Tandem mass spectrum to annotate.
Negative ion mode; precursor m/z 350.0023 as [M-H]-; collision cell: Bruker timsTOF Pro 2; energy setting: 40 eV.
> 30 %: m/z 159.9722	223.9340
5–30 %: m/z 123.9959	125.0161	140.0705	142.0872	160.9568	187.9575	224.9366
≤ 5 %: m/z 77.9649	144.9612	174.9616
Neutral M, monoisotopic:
351.0099
Proposed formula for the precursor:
C13H14Cl2NO4S-
Which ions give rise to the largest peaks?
223.9340 C6H4Cl2NO2S-; 187.9575 C6H3ClNO2S-; 144.9612 C6H3Cl2-; 142.0872 C7H12NO2-; 140.0705 C7H10NO2-
Looking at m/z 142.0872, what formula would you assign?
C7H12NO2-
Neutral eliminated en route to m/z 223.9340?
C7H10O2
What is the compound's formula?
C13H15Cl2NO4S
Suggested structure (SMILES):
N(C1CCC(C(=O)O)CC1)S(=O)(=O)c1ccc(Cl)cc1Cl
